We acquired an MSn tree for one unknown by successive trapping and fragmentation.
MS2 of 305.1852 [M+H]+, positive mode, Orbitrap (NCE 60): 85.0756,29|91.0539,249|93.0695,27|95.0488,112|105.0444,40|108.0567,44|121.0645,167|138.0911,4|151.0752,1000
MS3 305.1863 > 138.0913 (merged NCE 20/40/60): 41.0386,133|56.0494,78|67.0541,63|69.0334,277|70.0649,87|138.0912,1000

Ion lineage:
C17H25N2O3+ -(C9H13NO2)-> C8H12NO+
Question: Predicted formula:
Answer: C17H24N2O3
Question: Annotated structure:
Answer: COc1cc(CN2CCN(C(=O)C3CC3)CC2)cc(OC)c1
